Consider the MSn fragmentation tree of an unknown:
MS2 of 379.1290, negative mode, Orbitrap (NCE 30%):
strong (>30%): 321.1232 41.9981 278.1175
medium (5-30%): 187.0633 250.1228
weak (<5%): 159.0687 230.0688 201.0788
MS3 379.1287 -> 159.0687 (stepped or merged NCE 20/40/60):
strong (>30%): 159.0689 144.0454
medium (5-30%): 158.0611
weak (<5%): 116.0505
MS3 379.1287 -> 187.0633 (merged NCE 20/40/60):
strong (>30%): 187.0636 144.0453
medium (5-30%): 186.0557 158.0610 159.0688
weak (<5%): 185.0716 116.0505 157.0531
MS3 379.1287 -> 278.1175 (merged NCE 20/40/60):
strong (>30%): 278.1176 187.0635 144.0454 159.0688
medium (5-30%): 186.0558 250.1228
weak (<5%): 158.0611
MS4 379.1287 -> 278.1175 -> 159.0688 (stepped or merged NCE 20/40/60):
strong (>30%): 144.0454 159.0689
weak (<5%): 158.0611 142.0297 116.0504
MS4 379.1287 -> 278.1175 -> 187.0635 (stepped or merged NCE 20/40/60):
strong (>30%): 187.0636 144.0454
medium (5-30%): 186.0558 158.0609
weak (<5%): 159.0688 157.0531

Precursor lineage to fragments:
C21H19N2O5- -(C10H10NO3)-> C11H9NO2-
C21H19N2O5- -(C3H3NO3)-> C18H16NO2- -(C7H7)-> C11H9NO2-
{"adduct": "[M-H]-", "formula": "C21H20N2O5", "class": "Phenoxyacetic acid derivatives", "smiles": "CCc1c(C(=O)C(N)=O)c2c(OCC(=O)O)cccc2n1Cc1ccccc1", "name": "Varespladib"}
